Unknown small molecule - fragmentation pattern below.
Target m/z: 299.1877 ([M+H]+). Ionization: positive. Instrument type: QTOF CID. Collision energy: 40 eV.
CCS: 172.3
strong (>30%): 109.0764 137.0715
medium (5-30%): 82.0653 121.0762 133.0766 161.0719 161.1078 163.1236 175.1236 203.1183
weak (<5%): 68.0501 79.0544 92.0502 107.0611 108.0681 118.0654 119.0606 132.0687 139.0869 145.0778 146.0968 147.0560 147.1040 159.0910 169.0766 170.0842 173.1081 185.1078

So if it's [M+H]+, the molecule itself is 299.1877 - 1.0073 = 298.1804 Da.
Of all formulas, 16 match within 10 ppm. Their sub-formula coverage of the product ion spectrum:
C14H23FN4O2 -0.3 ppm, 89%
C15H27N2O2P -2.0 ppm, 89%
C16H27ClN2O -2.6 ppm, 77%
C17H22N4O +3.6 ppm, 99%
C14H26N4OS -7.7 ppm, 88%
Chosen: C17H22N4O. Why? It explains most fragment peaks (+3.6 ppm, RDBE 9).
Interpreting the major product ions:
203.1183 C12H15N2O+, loss of C5H8N2
163.1236 C10H15N2+, loss of C7H8N2O
161.1078 C10H13N2+, loss of C7H10N2O
161.0719 C9H9N2O+, loss of C8H14N2
137.0715 C7H9N2O+, loss of C10H14N2
133.0766 C8H9N2+, loss of C9H14N2O
109.0764 C6H9N2+, loss of C11H14N2O
Each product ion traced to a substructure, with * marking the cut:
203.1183 *CC(=O)Nc1ccccc1N1CCCC1
163.1236 *Nc1ccccc1N1CCCC1
161.1078 *Nc1ccccc1N1CCCC1
137.0715 *C(=O)Cn1nc(C)cc1C
Output: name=2-(3,5-dimethyl-1H-pyrazol-1-yl)-N-[2-(pyrrolidin-1-yl)phenyl]acetamide; formula=C17H22N4O; smiles=Cc1cc(C)n(CC(=O)Nc2ccccc2N2CCCC2)n1
